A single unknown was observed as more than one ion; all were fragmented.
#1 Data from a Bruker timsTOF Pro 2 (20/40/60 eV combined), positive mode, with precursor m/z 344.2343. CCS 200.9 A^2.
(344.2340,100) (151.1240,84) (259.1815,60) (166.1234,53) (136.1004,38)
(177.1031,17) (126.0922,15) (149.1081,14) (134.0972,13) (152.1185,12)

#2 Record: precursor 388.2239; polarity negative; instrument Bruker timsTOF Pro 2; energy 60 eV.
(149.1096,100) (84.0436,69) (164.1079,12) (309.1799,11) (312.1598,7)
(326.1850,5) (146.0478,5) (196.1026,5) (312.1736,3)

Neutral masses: 343.2270 from 344.2343 as [M+H]+; 343.2257 from 388.2239 as [M+HCOO]-.
What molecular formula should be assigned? C20H29N3O2. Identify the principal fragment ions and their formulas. from the [M+HCOO]- precursor, 312.1736 C18H22N3O2-; 196.1026 C13H12N2-; 164.1079 C10H14NO-; 149.1096 C9H13N2-. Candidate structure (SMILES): Cc1c(NC(=O)C2CCC(NC(=O)C3CC3)CC2)cccc1N(C)C. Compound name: 4-cyclopropaneamido-N-[3-(dimethylamino)-2-methylphenyl]cyclohexane-1-carboxamide.
